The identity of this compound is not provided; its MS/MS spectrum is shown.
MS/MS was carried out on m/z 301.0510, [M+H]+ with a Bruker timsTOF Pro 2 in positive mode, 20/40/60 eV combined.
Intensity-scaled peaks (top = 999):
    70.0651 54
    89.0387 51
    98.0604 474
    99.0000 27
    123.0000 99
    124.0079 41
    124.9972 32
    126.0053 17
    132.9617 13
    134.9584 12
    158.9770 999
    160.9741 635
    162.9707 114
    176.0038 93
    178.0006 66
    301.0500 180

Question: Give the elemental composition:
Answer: C13H14Cl2N2O2
Question: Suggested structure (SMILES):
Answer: O=C1CCCC(C(=O)NCc2ccc(Cl)cc2Cl)N1
Question: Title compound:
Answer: (2R)-N-[(2,4-dichlorophenyl)methyl]-6-oxopiperidine-2-carboxamide
